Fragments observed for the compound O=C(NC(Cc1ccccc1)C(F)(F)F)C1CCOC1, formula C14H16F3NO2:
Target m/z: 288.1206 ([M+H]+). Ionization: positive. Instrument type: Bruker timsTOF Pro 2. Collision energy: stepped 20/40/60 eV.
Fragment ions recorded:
- S [over 30%]: 190.084, 99.044, 109.045
- M [5 to 30%]: 71.049, 173.058, 288.121, 69.033, 133.045
- W [up to 5%]: 178.047, 153.052, 91.054, 83.029, 103.054
CCS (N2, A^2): 155.0
